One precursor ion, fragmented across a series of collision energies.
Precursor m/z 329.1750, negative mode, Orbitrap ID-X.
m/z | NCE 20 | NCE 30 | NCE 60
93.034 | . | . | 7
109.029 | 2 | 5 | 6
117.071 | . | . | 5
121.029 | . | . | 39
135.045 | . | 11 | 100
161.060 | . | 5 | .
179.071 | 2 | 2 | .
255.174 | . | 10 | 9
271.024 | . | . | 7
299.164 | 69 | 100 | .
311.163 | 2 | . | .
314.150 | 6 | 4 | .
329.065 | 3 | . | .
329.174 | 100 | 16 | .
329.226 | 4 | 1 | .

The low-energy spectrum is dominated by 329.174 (C20H25O4-), the high-energy spectrum by 135.045 (C8H7O2-).
Adduct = [M-H]-
Fragments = 299.164 C19H23O3-; 255.174 C18H23O-; 135.045 C8H7O2-; 121.029 C7H5O2-
Formula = C20H26O4
Name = 1-(4-hydroxy-3-methoxyphenyl)-7-phenylheptane-3,5-diol
Smiles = COc1cc(CCC(O)CC(O)CCc2ccccc2)ccc1O
